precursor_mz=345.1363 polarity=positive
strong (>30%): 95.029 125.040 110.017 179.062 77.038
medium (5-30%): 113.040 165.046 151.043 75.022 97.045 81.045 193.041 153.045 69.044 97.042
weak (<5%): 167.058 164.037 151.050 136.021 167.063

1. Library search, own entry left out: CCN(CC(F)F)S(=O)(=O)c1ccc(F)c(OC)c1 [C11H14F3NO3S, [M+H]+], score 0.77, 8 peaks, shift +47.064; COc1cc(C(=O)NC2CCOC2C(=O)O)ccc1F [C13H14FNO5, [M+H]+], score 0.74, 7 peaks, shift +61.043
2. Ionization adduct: [M+H]+
3. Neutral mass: 344.1285
4. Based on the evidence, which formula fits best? C17H17FN4O3
5. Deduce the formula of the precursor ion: C17H18FN4O3+
6. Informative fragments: 77.038 = phenyl
7. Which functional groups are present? methoxy; benzene ring; imidazole; aryl fluoride
8. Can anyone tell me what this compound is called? 3-(4-fluoro-3-methoxyphenyl)-5-[(2S,3S)-3-[(1H-imidazol-1-yl)methyl]oxolan-2-yl]-1,2,4-oxadiazole
9. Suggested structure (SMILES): COc1cc(-c2noc(C3OCCC3Cn3ccnc3)n2)ccc1F
10. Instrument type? Bruker timsTOF Pro 2
11. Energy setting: 60 eV
12. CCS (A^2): 179.2
